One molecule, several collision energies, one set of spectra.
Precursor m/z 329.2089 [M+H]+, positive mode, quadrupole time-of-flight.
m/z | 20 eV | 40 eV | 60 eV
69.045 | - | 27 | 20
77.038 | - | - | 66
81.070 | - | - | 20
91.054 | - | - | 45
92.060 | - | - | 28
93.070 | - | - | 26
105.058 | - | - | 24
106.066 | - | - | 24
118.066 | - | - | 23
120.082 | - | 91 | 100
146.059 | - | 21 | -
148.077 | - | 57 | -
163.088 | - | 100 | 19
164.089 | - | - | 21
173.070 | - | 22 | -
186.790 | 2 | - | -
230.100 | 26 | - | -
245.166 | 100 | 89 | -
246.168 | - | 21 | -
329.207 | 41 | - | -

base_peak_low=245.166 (C15H21N2O+); base_peak_high=120.082 (C8H10N+)
FRAGMENTS	245.166 C15H21N2O+, 173.070 C10H9N2O+, 163.088 C9H11N2O+, 148.077 C9H10NO+, 146.059 C9H8NO+, 120.082 C8H10N+, 118.066 C8H8N+, 106.066 C7H8N+
FORMULA	C17H24N6O
SMILES	c1cc(NCc2nnnn2C)c(C)cc1C(=O)NC1CCCCC1
